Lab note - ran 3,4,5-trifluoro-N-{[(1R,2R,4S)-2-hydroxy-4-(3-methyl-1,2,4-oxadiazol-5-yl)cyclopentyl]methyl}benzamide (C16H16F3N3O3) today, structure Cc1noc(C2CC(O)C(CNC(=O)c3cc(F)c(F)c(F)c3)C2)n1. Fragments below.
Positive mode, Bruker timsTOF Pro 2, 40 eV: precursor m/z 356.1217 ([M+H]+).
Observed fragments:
(77.040 5.4); (79.055 13.3); (107.050 19.8); (131.011 8.4); (151.087 4.9); (159.006 100.0); (163.088 8.3)
CCS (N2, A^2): 178.2
